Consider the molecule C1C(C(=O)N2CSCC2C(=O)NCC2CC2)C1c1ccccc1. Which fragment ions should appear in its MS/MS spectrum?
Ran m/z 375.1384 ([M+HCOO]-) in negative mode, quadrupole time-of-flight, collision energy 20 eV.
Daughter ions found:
      m/z rel. int.
 156.0485        60
 157.0471         2
 186.0919         4
 214.1237         6
 283.1459        45
 329.1337       100
Ion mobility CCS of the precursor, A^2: 185.6
